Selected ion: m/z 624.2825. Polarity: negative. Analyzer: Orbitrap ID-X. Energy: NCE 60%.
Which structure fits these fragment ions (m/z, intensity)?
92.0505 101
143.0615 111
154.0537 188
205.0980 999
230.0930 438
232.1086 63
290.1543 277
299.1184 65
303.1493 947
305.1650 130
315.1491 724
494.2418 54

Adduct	[M+HCOO]-
Formula	C34H37N5O4
Precursor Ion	C35H38N5O6-
Fragments	230.0930 C12H12N3O2-, 205.0980 C11H13N2O2-, 154.0537 C10H6N2-
Smiles	Cc1c(NC(=O)c2ccc(C(C)(C)C)cc2)cccc1-c1cn(C)c(=O)c(Nc2ccc(C(=O)N3CCOCC3)cc2)n1
